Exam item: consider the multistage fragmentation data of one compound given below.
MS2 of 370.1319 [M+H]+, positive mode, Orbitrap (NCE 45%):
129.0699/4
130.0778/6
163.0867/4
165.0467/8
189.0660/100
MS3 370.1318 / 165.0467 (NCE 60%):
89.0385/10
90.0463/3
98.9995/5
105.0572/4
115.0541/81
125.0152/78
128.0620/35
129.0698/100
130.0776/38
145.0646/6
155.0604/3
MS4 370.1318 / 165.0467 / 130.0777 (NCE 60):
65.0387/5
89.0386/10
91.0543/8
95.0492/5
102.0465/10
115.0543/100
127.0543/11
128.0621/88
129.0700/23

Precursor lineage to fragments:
C20H21ClN3O2+, minus C10H11N3O2 gives C10H10Cl+, minus Cl gives C10H10+
1. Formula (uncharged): C20H20ClN3O2
2. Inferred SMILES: O=C1NCCN1c1ccc(C(=O)N2CCCC2c2cccc(Cl)c2)cc1
